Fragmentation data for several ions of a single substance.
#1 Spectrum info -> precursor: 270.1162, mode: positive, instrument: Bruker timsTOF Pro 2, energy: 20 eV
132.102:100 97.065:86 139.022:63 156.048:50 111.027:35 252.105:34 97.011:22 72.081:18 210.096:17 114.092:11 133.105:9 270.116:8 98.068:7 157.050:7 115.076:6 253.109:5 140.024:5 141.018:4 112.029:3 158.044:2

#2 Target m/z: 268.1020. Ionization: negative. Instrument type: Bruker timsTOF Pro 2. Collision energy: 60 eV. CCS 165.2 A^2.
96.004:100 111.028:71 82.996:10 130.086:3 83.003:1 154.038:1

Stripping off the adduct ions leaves 269.1089 from 270.1162 as [M+H]+; 269.1093 from 268.1020 as [M-H]-.
Write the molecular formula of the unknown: C13H19NO3S
Which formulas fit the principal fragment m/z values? from the [M+H]+ precursor, 156.048 C7H10NOS+, 139.022 C7H7OS+, 132.102 C6H14NO2+, 111.027 C6H7S+, 97.065 C6H9O+
Structure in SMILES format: c1cc(CCC(=O)NC(C)(CC)CC(=O)O)cs1
